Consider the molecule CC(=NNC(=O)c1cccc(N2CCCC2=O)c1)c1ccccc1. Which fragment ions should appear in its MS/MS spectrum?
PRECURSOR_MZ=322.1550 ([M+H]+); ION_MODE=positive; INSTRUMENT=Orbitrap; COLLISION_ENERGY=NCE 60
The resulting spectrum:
strong (>30%): 95.0488 118.0648 [C8H8N+] 105.0444 [C6H5N2+]
medium (5-30%): 188.0703 [C11H10NO2+] 77.0383 [C6H5+] 160.0754 [C10H10NO+] 53.0384 [C4H5+] 178.0861
weak (<5%): 51.0228 [C4H3+] 91.0538 115.0539 [C9H7+]
